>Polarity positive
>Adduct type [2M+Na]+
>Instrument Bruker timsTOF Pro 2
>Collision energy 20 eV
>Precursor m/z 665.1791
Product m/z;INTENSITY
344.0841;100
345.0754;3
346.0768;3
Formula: C15H16FN3O2S
Precursor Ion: C30H32F2N6NaO4S2+
